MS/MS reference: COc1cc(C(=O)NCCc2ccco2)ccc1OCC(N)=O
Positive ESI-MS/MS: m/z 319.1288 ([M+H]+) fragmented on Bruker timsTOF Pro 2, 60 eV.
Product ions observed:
67.055/4% "C5H7+"
77.039/8% "C6H5+"
80.026/2% "C5H4O+"
93.034/11% "C6H5O+"
95.050/44% "C6H7O+"
108.021/29%
109.065/2% "C7H9O+"
110.036/7%
120.046/6% "C7H6NO+"
121.029/12% "C7H5O2+"
122.036/32% "C7H6O2+"
123.045/58% "C7H7O2+"
136.016/4%
149.025/9% "C8H5O3+"
150.057/3% "C8H8NO2+"
151.039/100% "C8H7O3+"
CCS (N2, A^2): 176.7
